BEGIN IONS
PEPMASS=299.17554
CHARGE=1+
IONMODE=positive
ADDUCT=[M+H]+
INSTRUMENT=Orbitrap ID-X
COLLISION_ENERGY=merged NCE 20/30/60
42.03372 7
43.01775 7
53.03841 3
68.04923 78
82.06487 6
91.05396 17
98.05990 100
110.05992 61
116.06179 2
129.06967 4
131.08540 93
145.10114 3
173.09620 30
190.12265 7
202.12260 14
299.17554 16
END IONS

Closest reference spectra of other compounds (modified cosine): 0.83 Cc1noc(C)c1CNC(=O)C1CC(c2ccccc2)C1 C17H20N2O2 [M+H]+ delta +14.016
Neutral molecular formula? C18H22N2O2
Product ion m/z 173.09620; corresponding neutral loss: C6H10N2O
Report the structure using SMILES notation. Cc1noc(C)c1CNC(=O)CC1CCCc2ccccc21
